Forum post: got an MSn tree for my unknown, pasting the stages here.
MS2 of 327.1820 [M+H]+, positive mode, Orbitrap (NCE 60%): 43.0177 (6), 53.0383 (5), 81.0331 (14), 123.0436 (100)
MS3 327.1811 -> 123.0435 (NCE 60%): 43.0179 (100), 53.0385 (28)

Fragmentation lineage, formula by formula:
C18H23N4O2+ -(C11H16N4)-> C7H7O2+
formula: C18H22N4O2
smiles: Cc1ccnc(N2CC3CN(C(=O)c4cc(C)oc4C)CC3C2)n1
